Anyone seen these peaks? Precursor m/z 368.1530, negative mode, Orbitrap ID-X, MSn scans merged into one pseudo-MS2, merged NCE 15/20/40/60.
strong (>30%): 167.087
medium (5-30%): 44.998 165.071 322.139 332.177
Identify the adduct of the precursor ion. [M+Cl]-. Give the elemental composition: C21H23N3O. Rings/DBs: 12. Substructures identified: amide, benzene ring, pyrazole. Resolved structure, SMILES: Cc1cc(NC(=O)C(c2ccccc2)c2ccccc2)n(C(C)C)n1.
